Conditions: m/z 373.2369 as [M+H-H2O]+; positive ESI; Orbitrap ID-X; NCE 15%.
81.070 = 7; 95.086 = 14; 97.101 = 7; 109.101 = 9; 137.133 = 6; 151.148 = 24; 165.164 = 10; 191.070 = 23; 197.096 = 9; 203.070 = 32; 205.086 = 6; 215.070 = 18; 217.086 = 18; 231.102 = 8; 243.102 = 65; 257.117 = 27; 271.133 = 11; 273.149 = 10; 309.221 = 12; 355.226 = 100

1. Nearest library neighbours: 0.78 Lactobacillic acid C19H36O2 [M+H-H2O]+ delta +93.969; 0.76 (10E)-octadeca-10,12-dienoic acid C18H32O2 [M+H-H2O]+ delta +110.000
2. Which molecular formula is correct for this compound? C23H34O5
3. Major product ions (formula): 355.226 C23H31O3+; 257.117 C16H17O3+; 243.102 C15H15O3+; 217.086 C13H13O3+; 215.070 C13H11O3+; 203.070 C12H11O3+; 191.070 C11H11O3+; 151.148 C11H19+
4. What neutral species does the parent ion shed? H2O (water) to 355.226
5. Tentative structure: CCCCCC(O)CCC1C(O)CC2Cc3c(cccc3OCC(=O)O)CC21
6. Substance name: Treprostinil
